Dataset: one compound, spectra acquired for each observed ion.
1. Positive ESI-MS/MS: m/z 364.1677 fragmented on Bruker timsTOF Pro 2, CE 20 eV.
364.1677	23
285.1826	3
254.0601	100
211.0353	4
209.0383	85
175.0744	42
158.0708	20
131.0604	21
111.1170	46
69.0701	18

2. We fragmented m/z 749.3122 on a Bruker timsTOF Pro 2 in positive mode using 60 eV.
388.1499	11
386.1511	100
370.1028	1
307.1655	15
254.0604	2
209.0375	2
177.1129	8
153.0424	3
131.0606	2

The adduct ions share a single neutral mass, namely 363.1604 from 364.1677 as [M+H]+; 363.1615 from 749.3122 as [2M+Na]+.
Question: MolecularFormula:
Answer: C18H25N3O3S
Question: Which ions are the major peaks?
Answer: from the [M+H]+ precursor, 158.0708 C9H8N3+, 131.0604 C8H7N2+, 111.1170 C8H15+, 69.0701 C5H9+
Question: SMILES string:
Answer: CS(=O)(=O)N(CC(=O)NC1CCCCCCC1)c1cccc(C#N)c1
